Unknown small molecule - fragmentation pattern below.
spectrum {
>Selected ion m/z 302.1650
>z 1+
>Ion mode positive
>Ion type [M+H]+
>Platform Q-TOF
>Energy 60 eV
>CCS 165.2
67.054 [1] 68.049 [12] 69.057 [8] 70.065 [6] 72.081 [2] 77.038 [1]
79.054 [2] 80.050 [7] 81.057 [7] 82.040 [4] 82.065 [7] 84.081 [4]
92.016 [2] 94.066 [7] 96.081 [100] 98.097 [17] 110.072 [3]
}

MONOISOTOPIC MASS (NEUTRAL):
301.1572
From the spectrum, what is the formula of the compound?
C12H23N5O2S
Annotation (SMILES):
CCn1ncnc1CN1CCCC(S(=O)(=O)N(C)C)C1
